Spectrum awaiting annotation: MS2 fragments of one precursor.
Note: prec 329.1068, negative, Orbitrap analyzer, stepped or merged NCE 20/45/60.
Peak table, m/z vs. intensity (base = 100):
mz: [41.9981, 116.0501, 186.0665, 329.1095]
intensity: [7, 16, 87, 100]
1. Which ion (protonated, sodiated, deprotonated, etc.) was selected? [M-H]-
2. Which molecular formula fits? C16H18N4O2S
3. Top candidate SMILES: O=C(Nc1nnc(C2CCOCC2)s1)N1Cc2ccccc2C1
